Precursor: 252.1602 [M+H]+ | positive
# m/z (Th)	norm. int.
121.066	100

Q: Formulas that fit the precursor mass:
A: C11H22FNO4 (-1.4 ppm), C14H21NO3 (+3.1 ppm), C12H23F2NS (+4.0 ppm), C9H22ClN5O (+6.5 ppm); 8 CHNOPSFCl formulas within 10 ppm
Q: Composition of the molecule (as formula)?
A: C14H21NO3
Q: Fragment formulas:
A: 121.066 C8H9O+
Q: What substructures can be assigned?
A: alcohol; methoxy; secondary amine; benzene ring
Q: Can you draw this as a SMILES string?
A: c1(CNCC2(O)CCOCC2)ccc(OC)cc1
Q: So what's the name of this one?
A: 4-({[(4-methoxyphenyl)methyl]amino}methyl)oxan-4-ol
Q: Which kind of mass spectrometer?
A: Bruker timsTOF Pro 2
Q: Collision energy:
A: 20 eV
Q: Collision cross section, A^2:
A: 163.0
